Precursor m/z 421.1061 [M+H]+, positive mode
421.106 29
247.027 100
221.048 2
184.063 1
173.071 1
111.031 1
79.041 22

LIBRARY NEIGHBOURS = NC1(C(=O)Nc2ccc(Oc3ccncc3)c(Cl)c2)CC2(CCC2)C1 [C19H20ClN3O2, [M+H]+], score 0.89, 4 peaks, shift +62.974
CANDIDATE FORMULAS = C22H17ClN4O3 (-0.2 ppm), C22H16F4O4 (+0.8 ppm), C18H23F2O5PS (+3.9 ppm); 133 CHNOPSFCl formulas within 5 ppm
FORMULA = C22H17ClN4O3
SMILES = Cn1nc(CC(=O)Nc2ccc(Oc3ccncc3)c(Cl)c2)c2ccccc2c1=O
INSTRUMENT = Orbitrap ID-X
COLLISION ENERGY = merged NCE 20/45/60
